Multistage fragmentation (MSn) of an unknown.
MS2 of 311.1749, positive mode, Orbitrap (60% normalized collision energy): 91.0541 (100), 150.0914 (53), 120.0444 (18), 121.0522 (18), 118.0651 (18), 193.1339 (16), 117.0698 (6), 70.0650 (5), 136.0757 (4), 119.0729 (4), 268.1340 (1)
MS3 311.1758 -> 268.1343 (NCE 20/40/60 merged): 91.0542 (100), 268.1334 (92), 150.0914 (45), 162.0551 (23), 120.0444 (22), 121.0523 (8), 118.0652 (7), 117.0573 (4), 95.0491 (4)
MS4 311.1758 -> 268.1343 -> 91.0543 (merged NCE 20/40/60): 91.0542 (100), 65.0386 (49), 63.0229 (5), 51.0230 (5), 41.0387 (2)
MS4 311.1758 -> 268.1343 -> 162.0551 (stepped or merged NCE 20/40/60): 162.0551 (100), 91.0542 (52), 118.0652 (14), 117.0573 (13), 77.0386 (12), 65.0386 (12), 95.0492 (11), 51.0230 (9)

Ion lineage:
C19H23N2O2+ -(C2H5N)-> C17H18NO2+ -(C10H11NO2)-> C7H7+
1. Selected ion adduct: [M+H]+
2. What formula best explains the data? C19H22N2O2
3. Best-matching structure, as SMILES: COc1ccccc1N1CCN(C(=O)Cc2ccccc2)CC1
4. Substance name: PTGR2-IN-1
